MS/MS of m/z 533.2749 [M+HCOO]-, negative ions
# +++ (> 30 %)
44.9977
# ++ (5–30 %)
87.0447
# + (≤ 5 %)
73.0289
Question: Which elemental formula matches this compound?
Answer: C28H40O7
Question: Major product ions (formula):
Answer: 87.0447 C4H7O2-, 44.9977 CHO2-
Question: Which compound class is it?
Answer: Lipids and lipid-like molecules > Steroids and steroid derivatives > Pregnane steroids
Question: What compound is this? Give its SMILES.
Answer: CCCC(=O)OC1(C(=O)COC(=O)CC)CCC2C3CCC4=CC(=O)CCC4(C)C3C(O)CC21C
Question: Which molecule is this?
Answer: Hydrocortisone buteprate
Question: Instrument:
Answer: Orbitrap ID-X
Question: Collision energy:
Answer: NCE 60%
